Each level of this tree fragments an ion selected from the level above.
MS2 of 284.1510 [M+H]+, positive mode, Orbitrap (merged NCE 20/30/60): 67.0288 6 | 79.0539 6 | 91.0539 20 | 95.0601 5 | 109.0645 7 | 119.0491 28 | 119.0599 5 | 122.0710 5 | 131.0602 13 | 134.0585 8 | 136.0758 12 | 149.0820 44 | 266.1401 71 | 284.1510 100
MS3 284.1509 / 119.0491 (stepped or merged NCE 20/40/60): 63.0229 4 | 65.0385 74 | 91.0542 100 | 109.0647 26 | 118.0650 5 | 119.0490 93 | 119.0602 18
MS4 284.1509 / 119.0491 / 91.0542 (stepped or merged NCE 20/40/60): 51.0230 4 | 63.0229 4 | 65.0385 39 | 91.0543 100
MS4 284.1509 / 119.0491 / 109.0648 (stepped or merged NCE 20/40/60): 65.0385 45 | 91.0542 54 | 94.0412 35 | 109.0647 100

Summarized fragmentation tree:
C15H18N5O+, minus C7H11N5 gives C8H7O+, minus CO gives C7H7+
formula: C15H17N5O
smiles: CCc1nn(C)c2n[nH]c(NC(=O)c3ccc(C)cc3)c12
